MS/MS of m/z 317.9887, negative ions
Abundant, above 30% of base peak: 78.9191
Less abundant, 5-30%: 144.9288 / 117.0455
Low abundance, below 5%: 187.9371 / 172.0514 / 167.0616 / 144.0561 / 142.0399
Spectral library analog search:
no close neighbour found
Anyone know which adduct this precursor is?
[M-H]-
What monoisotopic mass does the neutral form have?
318.9956
Composition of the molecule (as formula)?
C13H10BrN3O2
Substructure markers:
78.9191 = bromide
Propose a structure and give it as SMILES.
O=C(NCc1nc2ccccc2[nH]1)c1ccoc1Br
Instrument:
Bruker timsTOF Pro 2
Collision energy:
40 eV
Collision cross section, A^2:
163.3
